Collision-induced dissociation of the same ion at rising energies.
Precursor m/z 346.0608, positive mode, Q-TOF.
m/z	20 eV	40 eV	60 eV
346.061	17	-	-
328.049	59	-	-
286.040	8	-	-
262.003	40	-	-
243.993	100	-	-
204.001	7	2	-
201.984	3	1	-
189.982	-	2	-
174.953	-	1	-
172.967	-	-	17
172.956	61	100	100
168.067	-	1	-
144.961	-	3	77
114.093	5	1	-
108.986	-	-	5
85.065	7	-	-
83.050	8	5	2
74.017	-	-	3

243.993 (C10H8Cl2NO2+) rules the low-energy spectrum, and 172.956 (C7H3Cl2O+) rules the high-energy one.
Which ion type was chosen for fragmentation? [M+H]+. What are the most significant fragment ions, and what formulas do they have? 328.049 C15H16Cl2NO3+; 262.003 C10H10Cl2NO3+; 243.993 C10H8Cl2NO2+; 172.956 C7H3Cl2O+; 144.961 C6H3Cl2+. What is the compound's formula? C15H17Cl2NO4. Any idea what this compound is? 3-[1-(2,5-dichlorophenyl)-N-(oxan-4-yl)formamido]propanoic acid. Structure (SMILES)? c1(Cl)ccc(Cl)c(C(=O)N(CCC(=O)O)C2CCOCC2)c1.
